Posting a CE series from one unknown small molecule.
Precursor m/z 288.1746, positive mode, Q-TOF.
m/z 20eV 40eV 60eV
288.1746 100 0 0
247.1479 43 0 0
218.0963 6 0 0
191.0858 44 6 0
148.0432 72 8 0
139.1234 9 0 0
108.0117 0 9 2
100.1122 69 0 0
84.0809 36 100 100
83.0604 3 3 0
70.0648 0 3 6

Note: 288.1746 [C13H26N3O2S+] is the top peak at low CE, replaced by 84.0809 [C5H10N+] once the energy is high.
1. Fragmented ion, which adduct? [M+H]+
2. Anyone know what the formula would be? C13H25N3O2S
3. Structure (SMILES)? CC(C)CCN(CCC#N)S(=O)(=O)N1CCCCC1
4. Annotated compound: 3-[(3-methylbutyl)(piperidine-1-sulfonyl)amino]propanenitrile
